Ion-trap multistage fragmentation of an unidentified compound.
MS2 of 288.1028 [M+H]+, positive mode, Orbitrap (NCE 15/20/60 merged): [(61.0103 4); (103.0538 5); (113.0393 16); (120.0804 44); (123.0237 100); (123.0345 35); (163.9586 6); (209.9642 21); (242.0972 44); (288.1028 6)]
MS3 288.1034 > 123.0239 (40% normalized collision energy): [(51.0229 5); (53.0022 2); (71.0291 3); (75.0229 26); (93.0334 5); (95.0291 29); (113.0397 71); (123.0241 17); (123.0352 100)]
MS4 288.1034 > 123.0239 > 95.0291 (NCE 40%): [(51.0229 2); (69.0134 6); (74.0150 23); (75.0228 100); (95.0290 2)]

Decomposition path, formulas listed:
C16H15FNO3+ -(C9H11NO2)-> C7H4FO+ -(CO)-> C6H4F+
1. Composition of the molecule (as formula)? C16H14FNO3
2. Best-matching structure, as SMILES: O=C(NC(Cc1ccccc1)C(=O)O)c1ccc(F)cc1
